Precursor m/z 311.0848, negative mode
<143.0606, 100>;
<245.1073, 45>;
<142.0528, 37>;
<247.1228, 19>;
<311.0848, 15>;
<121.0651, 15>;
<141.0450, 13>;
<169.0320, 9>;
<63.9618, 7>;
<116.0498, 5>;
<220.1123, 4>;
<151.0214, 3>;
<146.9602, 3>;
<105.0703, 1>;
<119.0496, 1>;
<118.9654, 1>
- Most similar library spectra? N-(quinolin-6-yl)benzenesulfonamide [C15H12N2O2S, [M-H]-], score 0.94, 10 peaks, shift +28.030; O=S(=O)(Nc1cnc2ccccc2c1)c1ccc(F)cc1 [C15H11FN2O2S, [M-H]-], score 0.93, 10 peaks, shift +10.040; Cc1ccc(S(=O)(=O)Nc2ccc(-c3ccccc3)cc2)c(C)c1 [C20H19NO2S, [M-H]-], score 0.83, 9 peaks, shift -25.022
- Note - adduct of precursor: [M-H]-
- exact_mass_neutral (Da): 312.0932
- Candidate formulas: C14H20ClF3S (-1.8 ppm), C16H18ClFO3 (-2.5 ppm), C17H16N2O2S (-3.8 ppm), C10H21N2O5PS (+3.8 ppm), C14H18Cl2N4 (+3.9 ppm); 30 CHNOPSFCl formulas within 5 ppm
- Based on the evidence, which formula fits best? C17H16N2O2S
- Does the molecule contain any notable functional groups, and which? sulfonamide, benzene ring, pyridine
- Which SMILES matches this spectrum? Cc1ccc(S(=O)(=O)Nc2cnc3ccccc3c2)cc1C
- Common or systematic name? 3,4-dimethyl-N-(3-quinolinyl)benzenesulfonamide
- Which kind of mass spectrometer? Orbitrap ID-X
- Which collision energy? NCE 60
